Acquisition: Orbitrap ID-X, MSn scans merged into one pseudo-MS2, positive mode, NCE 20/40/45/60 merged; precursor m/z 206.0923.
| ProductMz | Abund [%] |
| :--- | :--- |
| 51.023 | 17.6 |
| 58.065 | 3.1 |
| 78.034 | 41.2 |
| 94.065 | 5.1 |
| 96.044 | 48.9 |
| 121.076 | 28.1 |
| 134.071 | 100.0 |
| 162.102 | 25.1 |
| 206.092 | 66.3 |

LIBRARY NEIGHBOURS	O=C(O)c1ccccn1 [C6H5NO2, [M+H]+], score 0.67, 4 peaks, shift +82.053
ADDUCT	[M+NH4]+
FORMULA	C10H8N2O2
SMILES	O=C(O)c1ccc(-c2cnc[nH]2)cc1
NAME	4-(1H-Imidazol-4-yl)benzoic Acid
